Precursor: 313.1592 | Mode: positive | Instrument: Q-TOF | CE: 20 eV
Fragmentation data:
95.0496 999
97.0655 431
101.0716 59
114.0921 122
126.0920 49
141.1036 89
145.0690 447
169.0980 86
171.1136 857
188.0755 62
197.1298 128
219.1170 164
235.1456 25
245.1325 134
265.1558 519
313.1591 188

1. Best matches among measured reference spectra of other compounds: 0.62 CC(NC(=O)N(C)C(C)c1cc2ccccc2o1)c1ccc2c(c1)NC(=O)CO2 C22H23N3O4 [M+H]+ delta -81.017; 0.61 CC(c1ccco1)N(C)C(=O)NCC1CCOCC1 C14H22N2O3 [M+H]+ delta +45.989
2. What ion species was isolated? [M+H]+
3. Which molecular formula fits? C15H24N2O3S
4. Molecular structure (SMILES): CN(C(=O)NCC1(SC)CCOCC1)C(C)c1ccco1
